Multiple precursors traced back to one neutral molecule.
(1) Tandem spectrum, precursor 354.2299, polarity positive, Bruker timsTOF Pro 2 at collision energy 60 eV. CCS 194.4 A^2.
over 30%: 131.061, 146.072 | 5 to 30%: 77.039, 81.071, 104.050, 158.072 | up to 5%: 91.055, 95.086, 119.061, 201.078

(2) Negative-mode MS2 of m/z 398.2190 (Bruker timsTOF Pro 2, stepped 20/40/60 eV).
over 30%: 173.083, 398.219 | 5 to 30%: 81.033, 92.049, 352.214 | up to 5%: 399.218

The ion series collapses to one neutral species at 353.2226 from 354.2299 as [M+H]+; 353.2208 from 398.2190 as [M+HCOO]-.
1. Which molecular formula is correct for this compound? C20H27N5O
2. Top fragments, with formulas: from the [M+H]+ precursor, 201.078 C10H9N4O+; 158.072 C9H8N3+; 146.072 C8H8N3+; 81.071 C6H9+; 77.039 C6H5+
3. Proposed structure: CC1(C)C2CCC1(C)C(NC(=O)NCc1nncn1-c1ccccc1)C2
